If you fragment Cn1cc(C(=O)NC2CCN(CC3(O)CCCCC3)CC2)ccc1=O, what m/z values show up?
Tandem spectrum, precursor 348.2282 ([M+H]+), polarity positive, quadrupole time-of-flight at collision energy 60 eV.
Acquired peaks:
dominant [over 30%]:
136.040
intermediate [5 to 30%]:
95.013; 95.086; 108.045
minor [up to 5%]:
67.055; 80.050; 93.071
